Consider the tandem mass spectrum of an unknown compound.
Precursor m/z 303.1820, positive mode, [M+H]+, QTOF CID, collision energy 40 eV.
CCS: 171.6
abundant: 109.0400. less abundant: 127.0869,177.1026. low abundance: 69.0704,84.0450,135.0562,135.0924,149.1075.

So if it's [M+H]+, the molecule itself is 303.1820 - 1.0073 = 302.1747 Da.
Formula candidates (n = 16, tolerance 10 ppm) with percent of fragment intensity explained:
C16H22N4O2 +1.5 ppm, 99%
C13H23FN4O3 -2.3 ppm, 94%
C14H27N2O3P -4.0 ppm, 94%
C9H19FN10O +6.6 ppm, 99%
C13H26N4O2S -9.7 ppm, 94%
Candidate C16H22N4O2 preferred (+1.5 ppm, RDBE 8); candidates such as C9H19FN10O achieve the same coverage only with more heteroatom kinds.
My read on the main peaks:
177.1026 C10H13N2O+, loss of C6H10N2O
127.0869 C6H11N2O+, loss of C10H12N2O
109.0400 C5H5N2O+, loss of C11H18N2O
69.0704 C5H9+, loss of C11H14N4O2
Assigned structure Cc1cc(CN(C)C(=O)c2cc(C)n(C(C)C3CC3)n2)no1; molecular formula C16H22N4O2.
Remember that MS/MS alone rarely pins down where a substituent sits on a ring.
